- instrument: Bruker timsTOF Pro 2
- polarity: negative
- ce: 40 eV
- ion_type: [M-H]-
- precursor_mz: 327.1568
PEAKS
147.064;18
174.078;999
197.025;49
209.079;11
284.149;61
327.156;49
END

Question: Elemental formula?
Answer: C16H20N6O2
Question: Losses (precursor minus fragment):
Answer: CHNO (isocyanic acid) to 284.149
Question: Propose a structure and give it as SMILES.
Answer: C1COCC2CN(c3cncc(-n4ccnc4C)n3)CC12C(N)=O
